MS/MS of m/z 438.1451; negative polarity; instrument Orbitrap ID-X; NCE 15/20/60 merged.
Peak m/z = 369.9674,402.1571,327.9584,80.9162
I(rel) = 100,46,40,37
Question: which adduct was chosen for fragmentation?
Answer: [M+Cl]-
Question: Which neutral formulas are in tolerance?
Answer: C21H21N7O2 (+0.1 ppm), C10H23F6N7O3 (-2.4 ppm), C20H34ClNOS2 (-3.3 ppm), C15H31F2N3O3S2 (-4.4 ppm); 51 CHNOPSFCl formulas within 5 ppm
Question: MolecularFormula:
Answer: C21H21N7O2
